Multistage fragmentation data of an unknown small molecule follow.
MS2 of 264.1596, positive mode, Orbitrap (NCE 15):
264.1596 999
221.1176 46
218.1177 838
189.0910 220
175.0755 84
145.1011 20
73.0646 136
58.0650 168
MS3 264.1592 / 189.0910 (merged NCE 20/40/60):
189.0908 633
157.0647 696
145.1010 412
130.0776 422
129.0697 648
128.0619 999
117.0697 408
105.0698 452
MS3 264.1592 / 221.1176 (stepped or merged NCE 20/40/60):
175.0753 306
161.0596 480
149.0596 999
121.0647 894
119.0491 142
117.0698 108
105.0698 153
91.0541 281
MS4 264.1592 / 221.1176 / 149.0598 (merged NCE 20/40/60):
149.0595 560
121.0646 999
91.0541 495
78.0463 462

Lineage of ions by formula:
C15H22NO3+, minus C3H9NO gives C12H13O2+
C15H22NO3+, minus C2H5N gives C13H17O3+, minus C4H8O gives C9H9O2+
Ion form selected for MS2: [M+H]+
Anyone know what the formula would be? C15H21NO3
In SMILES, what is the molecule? CCOC1CCNC(c2ccc(C(=O)OC)cc2)C1
